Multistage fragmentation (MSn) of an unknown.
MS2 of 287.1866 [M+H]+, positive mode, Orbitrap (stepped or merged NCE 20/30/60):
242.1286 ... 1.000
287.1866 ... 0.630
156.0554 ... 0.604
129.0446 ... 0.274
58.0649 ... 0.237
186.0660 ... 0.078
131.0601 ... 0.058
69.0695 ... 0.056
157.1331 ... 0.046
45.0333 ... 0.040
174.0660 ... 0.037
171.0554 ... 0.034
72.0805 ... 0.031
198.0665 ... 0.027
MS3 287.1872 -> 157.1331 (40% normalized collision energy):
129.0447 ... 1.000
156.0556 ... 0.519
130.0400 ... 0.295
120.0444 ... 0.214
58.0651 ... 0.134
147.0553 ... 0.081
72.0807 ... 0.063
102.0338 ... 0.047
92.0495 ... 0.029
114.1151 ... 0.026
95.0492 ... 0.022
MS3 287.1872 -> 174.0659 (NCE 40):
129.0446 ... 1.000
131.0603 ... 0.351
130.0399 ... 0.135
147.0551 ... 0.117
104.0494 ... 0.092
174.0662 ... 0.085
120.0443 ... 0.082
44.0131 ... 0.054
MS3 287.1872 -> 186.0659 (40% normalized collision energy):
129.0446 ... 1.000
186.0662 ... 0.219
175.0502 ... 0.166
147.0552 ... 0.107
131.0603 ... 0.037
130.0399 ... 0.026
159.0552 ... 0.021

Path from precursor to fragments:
C16H23N4O+ -(C8H6N2)-> C8H17N2O+
C16H23N4O+ -(C7H15N)-> C9H8N3O+
C16H23N4O+ -(C6H15N)-> C10H8N3O+
formula	C16H22N4O
smiles	CC(C)C(CN(C)C)NC(=O)c1nncc2ccccc12
name	N-[1-(dimethylamino)-3-methylbutan-2-yl]phthalazine-1-carboxamide
